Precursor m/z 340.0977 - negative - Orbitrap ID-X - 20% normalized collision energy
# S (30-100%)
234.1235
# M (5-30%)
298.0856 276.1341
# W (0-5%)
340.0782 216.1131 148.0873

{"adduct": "[M-H]-", "neutral_losses": "C2H2O (ketene) to 298.0856, O2S (sulfur dioxide) to 276.1341", "formula": "C14H19N3O5S", "smiles": "CC(=O)OC(C)(C)C(=O)Nc1ccc2c(c1)N(C)S(=O)(=O)N2C"}
